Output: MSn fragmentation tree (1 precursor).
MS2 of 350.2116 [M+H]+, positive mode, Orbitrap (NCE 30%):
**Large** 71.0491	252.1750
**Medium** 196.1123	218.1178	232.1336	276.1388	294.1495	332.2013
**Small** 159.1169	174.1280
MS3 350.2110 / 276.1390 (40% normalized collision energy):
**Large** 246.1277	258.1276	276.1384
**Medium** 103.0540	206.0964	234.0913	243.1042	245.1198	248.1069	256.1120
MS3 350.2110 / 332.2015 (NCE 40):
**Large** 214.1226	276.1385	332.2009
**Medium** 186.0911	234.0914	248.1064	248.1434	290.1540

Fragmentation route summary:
C23H28NO2+, minus C4H10O gives C19H18NO+
C23H28NO2+, minus H2O gives C23H26NO+
FORMULA	C23H27NO2
SMILES	CC1(c2ccccc2)CC(C)(C)N(C(=O)C2CCCO2)c2ccccc21
